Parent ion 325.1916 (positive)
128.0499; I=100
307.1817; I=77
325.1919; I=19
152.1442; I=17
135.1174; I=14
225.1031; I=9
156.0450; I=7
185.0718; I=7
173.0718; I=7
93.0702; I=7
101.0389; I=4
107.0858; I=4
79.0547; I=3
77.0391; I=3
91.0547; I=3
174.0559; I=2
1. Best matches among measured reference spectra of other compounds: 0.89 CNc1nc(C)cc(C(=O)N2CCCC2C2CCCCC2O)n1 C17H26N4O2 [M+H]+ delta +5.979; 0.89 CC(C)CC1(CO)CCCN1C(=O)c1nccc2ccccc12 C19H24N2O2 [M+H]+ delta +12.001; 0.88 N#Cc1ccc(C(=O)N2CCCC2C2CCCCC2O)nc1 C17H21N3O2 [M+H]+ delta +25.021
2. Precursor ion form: [M+H]+
3. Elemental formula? C20H24N2O2
4. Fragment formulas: 307.1817 C20H23N2O+; 152.1442 C10H18N+; 128.0499 C9H6N+
5. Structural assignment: O=C(c1nccc2ccccc12)N1CCCC1C1CCCCC1O
6. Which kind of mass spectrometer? Bruker timsTOF Pro 2
7. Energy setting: stepped 20/40/60 eV
8. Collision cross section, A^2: 176.3
